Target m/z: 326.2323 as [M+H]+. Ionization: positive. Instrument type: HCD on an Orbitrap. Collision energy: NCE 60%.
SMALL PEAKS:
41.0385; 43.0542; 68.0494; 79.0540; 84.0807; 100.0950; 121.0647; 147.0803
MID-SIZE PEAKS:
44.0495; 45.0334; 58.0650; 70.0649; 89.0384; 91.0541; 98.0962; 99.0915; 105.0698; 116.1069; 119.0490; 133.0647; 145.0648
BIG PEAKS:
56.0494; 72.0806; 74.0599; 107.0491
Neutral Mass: 325.2253
Precursor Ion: C18H32NO4+
Diagnostic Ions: 107.0491 = hydroxybenzyl, 91.0541 = benzyl/tropylium
Formula: C18H31NO4
Class: Benzene and substituted derivatives / Benzylethers
Groups: alcohol, secondary amine, benzene ring
Smiles: CC(C)NCC(O)COc1ccc(COCCOC(C)C)cc1
Name: Bisoprolol
